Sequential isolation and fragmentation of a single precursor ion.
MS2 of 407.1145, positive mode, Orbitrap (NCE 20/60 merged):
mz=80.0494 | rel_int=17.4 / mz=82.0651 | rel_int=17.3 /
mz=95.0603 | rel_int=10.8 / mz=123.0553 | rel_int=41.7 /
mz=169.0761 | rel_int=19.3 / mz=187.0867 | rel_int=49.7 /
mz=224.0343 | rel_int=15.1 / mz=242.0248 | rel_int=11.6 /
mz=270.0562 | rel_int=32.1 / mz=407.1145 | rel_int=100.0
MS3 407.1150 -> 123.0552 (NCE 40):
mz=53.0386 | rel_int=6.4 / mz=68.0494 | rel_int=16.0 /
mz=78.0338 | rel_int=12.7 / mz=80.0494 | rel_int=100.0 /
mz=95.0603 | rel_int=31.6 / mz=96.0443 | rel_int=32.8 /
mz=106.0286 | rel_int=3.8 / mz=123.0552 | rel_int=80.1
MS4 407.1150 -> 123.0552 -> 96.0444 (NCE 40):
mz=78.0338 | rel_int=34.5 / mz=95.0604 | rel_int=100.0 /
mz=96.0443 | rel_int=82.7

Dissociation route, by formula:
C19H18F3N4OS+ -(C13H11F3N2S)-> C6H7N2O+ -(CHN)-> C5H6NO+
ADDUCT	[M+H]+
FORMULA	C19H17F3N4OS
SMILES	FC(F)(F)c1ccc2sc(C3CCN(c4ccncc4C(N)=O)CC3)nc2c1
